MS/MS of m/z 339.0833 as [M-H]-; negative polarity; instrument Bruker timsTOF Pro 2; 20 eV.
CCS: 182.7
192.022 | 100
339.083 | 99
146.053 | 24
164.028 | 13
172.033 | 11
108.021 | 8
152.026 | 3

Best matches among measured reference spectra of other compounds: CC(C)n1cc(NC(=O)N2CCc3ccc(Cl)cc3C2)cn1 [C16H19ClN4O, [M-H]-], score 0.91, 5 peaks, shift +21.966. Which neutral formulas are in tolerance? C15H15ClF2N4O (+1.0 ppm), C15H17FN2O4S (+3.7 ppm), C12H22Cl2N4OS (+4.2 ppm), C23H16OS (-4.7 ppm), C11H19F2N4O2PS (-8.4 ppm); 97 CHNOPSFCl formulas within 10 ppm. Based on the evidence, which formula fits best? C15H15ClF2N4O. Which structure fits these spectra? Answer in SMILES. O=C(Nc1cnn(CC(F)F)c1)N1CCc2cc(Cl)ccc2C1.
